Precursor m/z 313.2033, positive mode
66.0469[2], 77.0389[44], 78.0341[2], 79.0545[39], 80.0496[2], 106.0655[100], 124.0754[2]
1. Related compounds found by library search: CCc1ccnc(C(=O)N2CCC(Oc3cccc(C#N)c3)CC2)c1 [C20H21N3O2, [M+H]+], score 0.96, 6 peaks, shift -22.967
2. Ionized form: [M+H]+
3. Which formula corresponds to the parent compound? C18H24N4O
4. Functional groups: amide, pyridine, piperidine, pyrazole
5. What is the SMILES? C1CN(C(=O)c2cc(CC)ccn2)CCC1c1cnn(CC)c1
6. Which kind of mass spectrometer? Bruker timsTOF Pro 2
7. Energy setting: 60 eV
8. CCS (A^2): 176.7
